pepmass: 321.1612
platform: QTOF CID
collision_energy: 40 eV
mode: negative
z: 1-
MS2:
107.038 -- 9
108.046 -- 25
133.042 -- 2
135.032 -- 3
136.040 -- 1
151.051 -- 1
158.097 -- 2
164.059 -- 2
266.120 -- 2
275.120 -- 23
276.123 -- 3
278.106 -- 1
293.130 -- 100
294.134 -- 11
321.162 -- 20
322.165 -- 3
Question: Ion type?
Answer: [M-H]-
Question: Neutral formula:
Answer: C20H22N2O2
Question: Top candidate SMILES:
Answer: Cc1cncc(C(=O)N2CC(c3ccccc3)C3(CCC3)C2)c1O
